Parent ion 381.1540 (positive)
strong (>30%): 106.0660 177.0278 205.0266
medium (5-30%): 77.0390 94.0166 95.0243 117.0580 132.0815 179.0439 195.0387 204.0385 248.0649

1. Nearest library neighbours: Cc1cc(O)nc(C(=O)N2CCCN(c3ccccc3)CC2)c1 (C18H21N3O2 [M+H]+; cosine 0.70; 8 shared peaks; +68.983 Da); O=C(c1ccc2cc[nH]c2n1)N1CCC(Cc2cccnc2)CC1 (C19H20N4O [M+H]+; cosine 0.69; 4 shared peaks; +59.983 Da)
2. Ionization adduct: [M+H]+
3. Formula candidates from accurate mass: C18H19F3N4O2 (+1.9 ppm), C10H18F2N10O4 (-3.5 ppm), C12H21F5N4O4 (-4.1 ppm), C15H28N2O5S2 (+7.3 ppm), C15H29ClF3O3P (-7.3 ppm); 112 CHNOPSFCl formulas within 10 ppm
4. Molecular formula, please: C18H19F3N4O2
5. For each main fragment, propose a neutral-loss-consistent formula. 248.0649 C9H9F3N3O2+; 204.0385 C7H5F3N3O+; 179.0439 C6H6F3N2O+; 177.0278 C6H4F3N2O+; 95.0243 C4H3N2O+; 94.0166 C4H2N2O+; 77.0390 C6H5+
6. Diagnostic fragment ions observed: 77.0390 = phenyl
7. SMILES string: O=C(c1ccc(OCC(F)(F)F)nn1)N1CCCN(c2ccccc2)CC1
8. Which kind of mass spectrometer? Bruker timsTOF Pro 2
9. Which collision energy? 60 eV
10. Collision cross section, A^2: 180.3
